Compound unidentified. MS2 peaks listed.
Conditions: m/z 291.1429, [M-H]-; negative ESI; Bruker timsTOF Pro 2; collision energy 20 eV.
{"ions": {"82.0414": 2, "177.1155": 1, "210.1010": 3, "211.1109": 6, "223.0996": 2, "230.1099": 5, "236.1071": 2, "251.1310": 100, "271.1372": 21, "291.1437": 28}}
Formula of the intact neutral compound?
C15H18F2N4
Deduced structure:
Cc1nc(C2CCCCN2Cc2cccc(F)c2F)n[nH]1
